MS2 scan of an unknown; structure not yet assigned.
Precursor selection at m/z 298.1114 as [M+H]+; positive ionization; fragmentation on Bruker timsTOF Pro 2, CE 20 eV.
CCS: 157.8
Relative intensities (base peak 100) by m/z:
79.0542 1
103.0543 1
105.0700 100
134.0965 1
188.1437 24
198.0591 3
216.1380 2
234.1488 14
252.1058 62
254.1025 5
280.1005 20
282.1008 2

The [M+H]+ assignment implies a neutral mass of 298.1114 - 1.0073 = 297.1041 Da.
Candidates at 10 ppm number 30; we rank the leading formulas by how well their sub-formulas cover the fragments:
C14H19NO4S +2.2 ppm, 97%
C13H17FN3O2P -0.4 ppm, 90%
C12H13F2N5O2 +1.3 ppm, 80%
Formula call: C14H19NO4S | +2.2 ppm | RDBE 6
Peak-by-peak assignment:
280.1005 C14H18NO3S+, loss of water (H2O)
252.1058 C13H18NO2S+, loss of formic acid (or H2O + CO) (CH2O2)
105.0700 C8H9+, loss of C6H11NO4S
Interpreted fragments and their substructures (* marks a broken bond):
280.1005 *C(=O)C1CCCN(S(=O)(=O)CCc2ccccc2)C1
252.1058 *C1CCCN(S(=O)(=O)CCc2ccccc2)C1
105.0700 *CCc1ccccc1
Record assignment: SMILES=O=C(O)C1CCCN(S(=O)(=O)CCc2ccccc2)C1; formula=C14H19NO4S
